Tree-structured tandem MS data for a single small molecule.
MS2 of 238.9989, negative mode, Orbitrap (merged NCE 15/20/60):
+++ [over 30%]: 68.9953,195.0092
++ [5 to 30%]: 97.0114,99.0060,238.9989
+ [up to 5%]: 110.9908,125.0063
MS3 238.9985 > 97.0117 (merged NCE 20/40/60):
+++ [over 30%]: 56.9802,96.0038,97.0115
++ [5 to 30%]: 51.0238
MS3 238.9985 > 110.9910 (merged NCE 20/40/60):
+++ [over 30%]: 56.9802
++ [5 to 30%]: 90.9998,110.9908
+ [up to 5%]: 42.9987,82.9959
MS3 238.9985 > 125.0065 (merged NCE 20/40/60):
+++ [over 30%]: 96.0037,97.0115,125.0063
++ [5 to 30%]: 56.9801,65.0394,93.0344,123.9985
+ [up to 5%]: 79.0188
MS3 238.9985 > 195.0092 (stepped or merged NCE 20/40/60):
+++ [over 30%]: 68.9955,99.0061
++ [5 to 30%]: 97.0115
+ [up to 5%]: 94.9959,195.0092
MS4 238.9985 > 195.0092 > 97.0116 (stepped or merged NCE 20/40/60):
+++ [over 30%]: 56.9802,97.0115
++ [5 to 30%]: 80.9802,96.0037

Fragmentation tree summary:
C8H6F3O3S- -(C3HF3O3)-> C5H5S-
C8H6F3O3S- -(C3H3F3O2)-> C5H3OS-
C8H6F3O3S- -(C2HF3O2)-> C6H5OS-
C8H6F3O3S- -(CO2)-> C7H6F3OS- -(C2HF3O)-> C5H5S-
{"adduct": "[M-H]-", "formula": "C8H7F3O3S", "smiles": "O=C(O)c1ccc(COCC(F)(F)F)s1"}
